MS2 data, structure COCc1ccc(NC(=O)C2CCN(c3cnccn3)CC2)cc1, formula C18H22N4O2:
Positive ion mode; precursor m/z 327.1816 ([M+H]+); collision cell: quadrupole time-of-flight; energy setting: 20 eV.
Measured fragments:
S [over 30%]: 190.0984 [C10H12N3O+]
M [5 to 30%]: 162.1035 [C9H12N3+] 295.1560 [C17H19N4O+] 327.1829 [C18H23N4O2+]
W [up to 5%]: 106.0661 [C7H8N+]
